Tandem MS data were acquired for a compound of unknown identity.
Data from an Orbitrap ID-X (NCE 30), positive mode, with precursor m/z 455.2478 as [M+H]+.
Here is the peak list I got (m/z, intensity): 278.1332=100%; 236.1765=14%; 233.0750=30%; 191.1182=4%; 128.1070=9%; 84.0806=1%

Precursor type [M+H]+; M(neutral) = 455.2478 - 1.0073 = 454.2405 Da.
Taking C25H34N4O2S from the 62 candidates at 5 ppm (+0.6 ppm error, RDBE 11).
Explaining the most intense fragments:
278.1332 C14H20N3OS+, loss of C11H15NO
236.1765 C13H22N3O+, loss of C12H13NOS
233.0750 C12H13N2OS+, loss of C13H22N2O
191.1182 C11H15N2O+, loss of C14H20N2OS
128.1070 C7H14NO+, loss of C18H21N3OS
Possible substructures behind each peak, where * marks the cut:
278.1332 *C(=S)Nc1ccc(NC(=O)CCCCN(C)C)cc1
236.1765 *Nc1ccc(NC(=O)CCCCN(C)C)cc1
233.0750 *NC(=S)NC(=O)c1ccc(C(C)(C)C)cc1
191.1182 *CCCCC(=O)Nc1ccc(N*)cc1
Here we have Tenovin-6, C25H34N4O2S, whose SMILES is c1cc(NC(=O)CCCCN(C)C)ccc1NC(=S)NC(=O)c1ccc(C(C)(C)C)cc1.
